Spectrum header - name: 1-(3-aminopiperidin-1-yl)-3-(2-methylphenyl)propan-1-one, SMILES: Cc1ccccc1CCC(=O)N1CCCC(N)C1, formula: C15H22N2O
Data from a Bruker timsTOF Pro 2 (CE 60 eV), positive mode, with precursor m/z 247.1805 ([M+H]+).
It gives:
65.0391 27 C5H5+
67.0543 31 C5H7+
77.0386 507 C6H5+
78.0467 24 C6H6+
79.0542 270 C6H7+
82.0652 36 C5H8N+
84.0808 999 C5H10N+
91.0542 368 C7H7+
93.0708 28 C7H9+
103.0544 325 C8H7+
105.0699 815 C8H9+
115.0539 73 C9H7+
117.0702 180 C9H9+
119.0861 205 C9H11+
Collision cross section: 154.5
